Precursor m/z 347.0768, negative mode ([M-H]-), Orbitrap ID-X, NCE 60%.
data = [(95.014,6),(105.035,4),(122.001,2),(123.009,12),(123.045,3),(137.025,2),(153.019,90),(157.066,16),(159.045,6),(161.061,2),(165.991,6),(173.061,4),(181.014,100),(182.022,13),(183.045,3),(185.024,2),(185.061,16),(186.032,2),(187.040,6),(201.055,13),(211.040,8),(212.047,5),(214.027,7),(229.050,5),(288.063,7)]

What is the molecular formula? C17H16O8. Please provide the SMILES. COC(=O)c1cc(OC)cc(O)c1Oc1cc(C)cc(O)c1C(=O)O.
